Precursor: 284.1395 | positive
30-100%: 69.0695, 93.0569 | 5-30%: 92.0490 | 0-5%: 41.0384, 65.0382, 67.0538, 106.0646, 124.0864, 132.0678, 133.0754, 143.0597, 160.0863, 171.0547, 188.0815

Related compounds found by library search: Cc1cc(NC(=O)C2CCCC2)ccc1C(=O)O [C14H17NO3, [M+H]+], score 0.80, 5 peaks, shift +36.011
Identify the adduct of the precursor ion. [M+H]+
Determine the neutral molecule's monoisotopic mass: 283.1321
Top-ranked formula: C16H17N3O2
Exercise: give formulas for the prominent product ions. 93.0569 C6H7N+, 92.0490 C6H6N+, 69.0695 C5H9+
Does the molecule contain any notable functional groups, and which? amide; benzene ring
In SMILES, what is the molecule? O=C(Nc1ccc(Oc2cnccn2)cc1)C1CCCC1
Instrument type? Orbitrap ID-X
Collision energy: NCE 60
